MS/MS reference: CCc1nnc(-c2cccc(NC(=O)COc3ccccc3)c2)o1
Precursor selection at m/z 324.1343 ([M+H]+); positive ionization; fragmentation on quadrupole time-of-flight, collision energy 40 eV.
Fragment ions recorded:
large: 230.0930 [C12H12N3O2+]	77.0387 [C6H5+]
medium: 107.0495 [C7H7O+]	159.0559 [C9H7N2O+]	133.0527 [C8H7NO+]	79.0544 [C6H7+]	202.0981 [C11H12N3O+]	189.0905	254.0815	132.0448 [C8H6NO+]	105.0577 [C7H7N+]
Ion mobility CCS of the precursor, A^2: 185.8
